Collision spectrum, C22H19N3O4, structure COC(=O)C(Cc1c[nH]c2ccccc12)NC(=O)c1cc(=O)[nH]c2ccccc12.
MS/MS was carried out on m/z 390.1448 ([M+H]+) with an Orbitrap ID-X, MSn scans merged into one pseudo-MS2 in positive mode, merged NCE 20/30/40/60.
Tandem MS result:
Strong, above 30% of base peak: 77.038 [C6H5+], 89.038, 116.049 [C8H6N+], 130.065 [C9H8N+], 144.044 [C9H6NO+], 160.076 [C10H10NO+], 172.039 [C10H6NO2+], 202.086 [C12H12NO2+], 330.124 [C20H16N3O2+] | Medium, 5-30%: 63.023, 95.049, 103.054, 115.054 [C9H7+], 142.065 [C10H8N+], 145.052 [C9H7NO+], 158.084 [C10H10N2+], 170.060 [C11H8NO+], 201.066 [C11H9N2O2+], 313.097 [C20H13N2O2+], 390.146 [C22H20N3O4+]
